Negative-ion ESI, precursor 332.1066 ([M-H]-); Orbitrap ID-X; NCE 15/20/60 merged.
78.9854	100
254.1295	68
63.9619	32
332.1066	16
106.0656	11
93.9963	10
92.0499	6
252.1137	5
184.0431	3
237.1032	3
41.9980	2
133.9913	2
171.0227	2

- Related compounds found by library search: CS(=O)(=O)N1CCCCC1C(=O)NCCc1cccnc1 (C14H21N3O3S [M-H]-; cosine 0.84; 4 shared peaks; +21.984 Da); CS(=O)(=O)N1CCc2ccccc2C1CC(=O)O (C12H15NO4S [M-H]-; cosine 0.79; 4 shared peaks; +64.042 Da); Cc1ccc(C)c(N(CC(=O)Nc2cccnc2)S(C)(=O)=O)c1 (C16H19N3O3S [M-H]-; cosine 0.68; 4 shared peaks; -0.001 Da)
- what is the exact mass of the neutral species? 333.1147
- Which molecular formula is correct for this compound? C16H19N3O3S
- Write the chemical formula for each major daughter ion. 254.1295 C15H16N3O-; 106.0656 C7H8N-; 93.9963 CH4NO2S-; 78.9854 CH3O2S-; 63.9619 O2S-
- Resolved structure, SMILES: Cc1ccc(N(CC(=O)NCc2ccncc2)S(C)(=O)=O)cc1
